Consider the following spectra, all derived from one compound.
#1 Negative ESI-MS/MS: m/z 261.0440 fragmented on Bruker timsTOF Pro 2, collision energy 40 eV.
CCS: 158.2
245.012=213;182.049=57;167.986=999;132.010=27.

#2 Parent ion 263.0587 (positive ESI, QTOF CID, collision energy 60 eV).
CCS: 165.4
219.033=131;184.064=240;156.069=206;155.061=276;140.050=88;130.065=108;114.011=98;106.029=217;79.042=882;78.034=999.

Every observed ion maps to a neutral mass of 262.0513 from 261.0440 as [M-H]-; 262.0514 from 263.0587 as [M+H]+.
Formula: C13H11ClN2O2
Fragments: from the [M-H]- precursor, 245.012 C12H6ClN2O2-; 182.049 C11H6N2O-; 167.986 C7H3ClNO2-
Smiles: COc1cc(NC(=O)c2cccnc2)ccc1Cl
